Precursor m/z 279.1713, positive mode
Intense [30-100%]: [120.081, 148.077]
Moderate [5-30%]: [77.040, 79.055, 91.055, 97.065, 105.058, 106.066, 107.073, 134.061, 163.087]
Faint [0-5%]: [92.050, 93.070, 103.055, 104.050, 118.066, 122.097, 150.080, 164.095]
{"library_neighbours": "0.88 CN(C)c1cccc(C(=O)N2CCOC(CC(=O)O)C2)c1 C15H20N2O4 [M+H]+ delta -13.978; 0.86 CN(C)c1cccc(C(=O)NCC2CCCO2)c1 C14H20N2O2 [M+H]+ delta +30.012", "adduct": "[M+H]+", "neutral_mass": "278.1630", "formula": "C15H22N2O3", "fragments": "148.077 C9H10NO+, 134.061 C8H8NO+, 120.081 C8H10N+", "diagnostic_ions": "77.040 = phenyl", "groups": "amide, alcohol, aniline nitrogen, benzene ring", "smiles": "CC1OCCC1(O)CNC(=O)c1cccc(N(C)C)c1", "instrument": "Bruker timsTOF Pro 2", "collision_energy": "40 eV"}
